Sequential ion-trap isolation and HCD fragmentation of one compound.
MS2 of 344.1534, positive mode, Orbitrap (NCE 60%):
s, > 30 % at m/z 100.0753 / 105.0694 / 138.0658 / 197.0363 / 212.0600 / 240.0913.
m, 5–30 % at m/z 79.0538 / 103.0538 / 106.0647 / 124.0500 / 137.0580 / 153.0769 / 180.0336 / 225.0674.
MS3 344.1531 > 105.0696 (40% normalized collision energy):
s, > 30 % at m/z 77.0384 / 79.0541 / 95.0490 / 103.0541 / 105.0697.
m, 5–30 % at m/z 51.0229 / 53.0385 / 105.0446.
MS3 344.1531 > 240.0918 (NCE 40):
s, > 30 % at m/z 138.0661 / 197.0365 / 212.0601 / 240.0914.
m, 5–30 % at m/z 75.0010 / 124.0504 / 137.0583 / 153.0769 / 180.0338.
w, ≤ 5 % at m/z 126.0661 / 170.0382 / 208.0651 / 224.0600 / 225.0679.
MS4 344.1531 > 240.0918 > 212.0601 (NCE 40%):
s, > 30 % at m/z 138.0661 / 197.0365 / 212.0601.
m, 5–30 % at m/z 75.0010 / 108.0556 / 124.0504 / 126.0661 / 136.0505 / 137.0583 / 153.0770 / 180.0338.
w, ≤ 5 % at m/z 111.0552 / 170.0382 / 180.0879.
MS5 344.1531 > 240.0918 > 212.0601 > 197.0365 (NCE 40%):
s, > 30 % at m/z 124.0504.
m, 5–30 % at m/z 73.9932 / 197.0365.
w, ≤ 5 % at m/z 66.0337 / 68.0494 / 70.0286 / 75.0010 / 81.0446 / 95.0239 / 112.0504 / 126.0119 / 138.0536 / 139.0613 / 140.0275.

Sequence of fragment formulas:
C17H22N5OS+ -(C9H13N5OS)-> C8H9+
C17H22N5OS+ -(C8H8)-> C9H14N5OS+ -(C2H4)-> C7H10N5OS+ -(CH3)-> C6H7N5OS+
Adduct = [M+H]+
Formula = C17H21N5OS
Smiles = CCn1c(SCCc2ccccc2)nnc1-c1cn(C)nc1OC
